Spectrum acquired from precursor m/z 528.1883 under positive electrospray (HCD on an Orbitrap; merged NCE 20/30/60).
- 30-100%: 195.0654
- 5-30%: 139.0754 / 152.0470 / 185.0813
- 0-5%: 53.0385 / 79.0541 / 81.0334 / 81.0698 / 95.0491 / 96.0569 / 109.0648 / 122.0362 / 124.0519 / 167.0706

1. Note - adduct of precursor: [M+H]+
2. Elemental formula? C27H29NO10
3. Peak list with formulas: 195.0654 C10H11O4+; 152.0470 C8H8O3+; 139.0754 C8H11O2+
4. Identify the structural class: Benzenoids > Benzene and substituted derivatives > Benzoic acids and derivatives
5. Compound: Pirozadil
6. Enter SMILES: COc1cc(C(=O)OCc2cccc(COC(=O)c3cc(OC)c(OC)c(OC)c3)n2)cc(OC)c1OC
